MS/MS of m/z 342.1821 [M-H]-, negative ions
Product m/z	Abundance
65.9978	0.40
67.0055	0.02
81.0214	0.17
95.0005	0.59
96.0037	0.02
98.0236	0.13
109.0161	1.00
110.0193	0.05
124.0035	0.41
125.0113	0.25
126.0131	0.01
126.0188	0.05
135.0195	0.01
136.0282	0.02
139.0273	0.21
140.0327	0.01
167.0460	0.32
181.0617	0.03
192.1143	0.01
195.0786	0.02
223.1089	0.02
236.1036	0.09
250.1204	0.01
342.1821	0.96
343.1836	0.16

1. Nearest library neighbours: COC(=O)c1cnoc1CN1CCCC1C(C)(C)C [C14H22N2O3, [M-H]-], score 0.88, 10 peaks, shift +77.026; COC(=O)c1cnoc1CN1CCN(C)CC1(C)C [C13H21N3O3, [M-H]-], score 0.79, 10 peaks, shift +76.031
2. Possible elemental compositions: C19H25N3O3 (-0.6 ppm), C11H29N5O5S (+1.3 ppm), C13H30ClN3O5 (+5.8 ppm); 39 CHNOPSFCl formulas within 10 ppm
3. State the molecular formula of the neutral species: C19H25N3O3
4. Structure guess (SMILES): COC(=O)c1cnoc1CN1CCC(C)N(Cc2ccccc2)CC1
5. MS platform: Bruker timsTOF Pro 2
6. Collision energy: 40 eV
7. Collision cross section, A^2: 203.5
